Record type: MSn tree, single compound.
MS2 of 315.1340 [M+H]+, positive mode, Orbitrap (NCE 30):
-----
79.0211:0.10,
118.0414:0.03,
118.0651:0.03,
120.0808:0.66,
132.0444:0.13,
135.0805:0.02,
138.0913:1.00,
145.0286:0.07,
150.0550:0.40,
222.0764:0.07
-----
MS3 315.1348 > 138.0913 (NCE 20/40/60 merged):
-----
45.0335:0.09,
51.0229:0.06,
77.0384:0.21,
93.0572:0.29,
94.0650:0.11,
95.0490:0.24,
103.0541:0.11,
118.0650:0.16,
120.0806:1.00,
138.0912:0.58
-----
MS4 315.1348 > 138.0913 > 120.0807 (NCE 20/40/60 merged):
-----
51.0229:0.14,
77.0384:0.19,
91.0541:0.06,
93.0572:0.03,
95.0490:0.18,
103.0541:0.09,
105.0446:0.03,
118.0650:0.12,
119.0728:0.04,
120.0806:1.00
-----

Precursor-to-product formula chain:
C17H19N2O4+ -(C9H7NO3)-> C8H12NO+ -(H2O)-> C8H10N+
{"formula": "C17H18N2O4", "smiles": "O=C(NO)c1ccc(CC(=O)N(CCO)c2ccccc2)cc1", "name": "HPOB"}
